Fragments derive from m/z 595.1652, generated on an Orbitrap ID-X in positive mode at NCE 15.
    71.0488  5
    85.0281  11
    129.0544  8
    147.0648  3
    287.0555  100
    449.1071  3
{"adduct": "[M+H]+", "formula": "C27H30O15", "precursor_ion": "C27H31O15+", "fragments": "287.0555 C15H11O6+; 129.0544 C6H9O3+; 85.0281 C4H5O2+", "class": "Flavonoid glycosides", "np_class": "Shikimates and Phenylpropanoids; Flavonoids; Flavonols", "groups": "phenol; alcohol; glycoside; benzene ring", "smiles": "CC1OC(OCC2OC(Oc3c(-c4ccc(O)cc4)oc4cc(O)cc(O)c4c3=O)C(O)C(O)C2O)C(O)C(O)C1O", "name": "Nicotiflorin", "reported_from": "Ginkgo biloba, Camellia sinensis and 136 more"}
